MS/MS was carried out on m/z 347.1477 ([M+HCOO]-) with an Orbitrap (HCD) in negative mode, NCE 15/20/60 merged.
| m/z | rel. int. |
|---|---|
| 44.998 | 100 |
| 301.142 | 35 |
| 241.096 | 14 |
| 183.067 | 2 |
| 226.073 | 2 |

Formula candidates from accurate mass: C14H18N6O2 (+1.2 ppm), C11H19FN6O3 (-2.5 ppm), C13H22F4O3 (-3.3 ppm), C19H20F2O (+4.2 ppm); 14 CHNOPSFCl formulas within 5 ppm. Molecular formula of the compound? C14H18N6O2. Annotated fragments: 301.142 C14H17N6O2-. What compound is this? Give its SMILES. CCn1nccc1CN(CCO)c1ncnc2onc(C)c12.
